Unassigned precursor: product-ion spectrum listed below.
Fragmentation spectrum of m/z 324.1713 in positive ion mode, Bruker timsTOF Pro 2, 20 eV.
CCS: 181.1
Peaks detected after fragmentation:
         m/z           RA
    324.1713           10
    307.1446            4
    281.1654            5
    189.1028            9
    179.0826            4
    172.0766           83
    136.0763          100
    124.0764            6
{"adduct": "[M+H]+", "neutral_mass": "323.1634", "fragments": "307.1446 C19H19N2O2+, 189.1028 C11H13N2O+, 172.0766 C11H10NO+, 136.0763 C8H10NO+, 124.0764 C7H10NO+", "formula": "C19H21N3O2", "smiles": "CCn1cc(C(=O)NCc2c(C)cc(C)[nH]c2=O)c2ccccc21"}
